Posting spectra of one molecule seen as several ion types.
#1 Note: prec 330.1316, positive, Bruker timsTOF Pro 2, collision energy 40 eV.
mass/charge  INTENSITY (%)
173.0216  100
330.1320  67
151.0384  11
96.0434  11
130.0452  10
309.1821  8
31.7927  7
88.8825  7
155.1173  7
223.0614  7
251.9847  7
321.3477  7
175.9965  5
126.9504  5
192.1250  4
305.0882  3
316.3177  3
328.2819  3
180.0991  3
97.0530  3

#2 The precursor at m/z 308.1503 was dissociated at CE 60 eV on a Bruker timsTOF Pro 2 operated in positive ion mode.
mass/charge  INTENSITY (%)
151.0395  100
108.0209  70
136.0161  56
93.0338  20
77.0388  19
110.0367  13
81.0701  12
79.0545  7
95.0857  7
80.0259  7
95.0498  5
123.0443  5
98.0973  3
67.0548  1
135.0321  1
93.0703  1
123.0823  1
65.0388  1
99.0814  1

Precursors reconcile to 307.1424 from 330.1316 as [M+Na]+; 307.1430 from 308.1503 as [M+H]+.
Q: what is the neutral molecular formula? C16H21NO5
Fragmentation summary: from the [M+Na]+ precursor, 223.0614 C11H11O5+; 180.0991 C8H15NNaO2+; 173.0216 C8H6NaO3+; 151.0384 C8H7O3+; 96.0434 C5H6NO+
Structure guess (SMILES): C1CCCC(CC(=O)O)(NC(=O)c2cccc(OC)c2O)C1
